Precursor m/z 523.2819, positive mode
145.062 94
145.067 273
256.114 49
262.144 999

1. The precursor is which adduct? [2M+H]+
2. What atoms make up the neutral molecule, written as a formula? C15H19NO3
3. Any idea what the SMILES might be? CCN(C(=O)c1ccc2c(c1)CCC2)C(C)C(=O)O
4. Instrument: Bruker timsTOF Pro 2
5. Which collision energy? 20 eV
